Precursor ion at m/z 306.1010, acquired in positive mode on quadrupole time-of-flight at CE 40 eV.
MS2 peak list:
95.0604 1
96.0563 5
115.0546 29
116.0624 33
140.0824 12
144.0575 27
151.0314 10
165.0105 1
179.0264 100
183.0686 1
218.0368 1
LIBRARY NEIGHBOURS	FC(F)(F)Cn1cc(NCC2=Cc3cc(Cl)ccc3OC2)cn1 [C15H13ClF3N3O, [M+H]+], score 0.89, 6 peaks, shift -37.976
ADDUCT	[M+H]+
CANDIDATE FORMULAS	C15H16ClN3O2 (+2.0 ppm), C21H11N3 (-5.2 ppm), C13H20FNO2S2 (+5.8 ppm), C16H11N5O2 (+8.0 ppm); 50 CHNOPSFCl formulas within 10 ppm
FORMULA	C15H16ClN3O2
PRECURSOR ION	C15H17ClN3O2+
SMILES	C1=C(CNc2cnn(CCO)c2)COc2ccc(Cl)cc21
